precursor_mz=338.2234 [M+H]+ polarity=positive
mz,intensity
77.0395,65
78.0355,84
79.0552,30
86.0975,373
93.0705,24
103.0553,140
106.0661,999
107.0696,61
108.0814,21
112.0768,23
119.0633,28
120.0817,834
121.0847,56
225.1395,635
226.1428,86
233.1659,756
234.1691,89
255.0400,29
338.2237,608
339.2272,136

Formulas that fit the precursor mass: C18H28FN3O2 (-1.3 ppm), C21H27N3O (+2.1 ppm), C16H27F4N3 (+6.0 ppm), C15H32ClN3O3 (+8.6 ppm); 17 CHNOPSFCl formulas within 10 ppm
Formula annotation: C21H27N3O
MS2 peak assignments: 233.1659 C14H21N2O+; 225.1395 C15H17N2+; 120.0817 C8H10N+; 106.0661 C7H8N+; 103.0553 C8H7+; 86.0975 C5H12N+; 78.0355 C5H4N+; 77.0395 C6H5+
Diagnostic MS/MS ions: 120.0817 = phenylalanine immonium; 77.0395 = phenyl
Substructure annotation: amide, secondary amine, benzene ring, pyridine, piperidine
Molecular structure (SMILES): O=C(C(Cc1ccccc1)NC(C)c1cccnc1)N1CCCCC1
Which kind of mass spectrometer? Bruker timsTOF Pro 2
Which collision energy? 20/40/60 eV combined
Collision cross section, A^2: 180.3
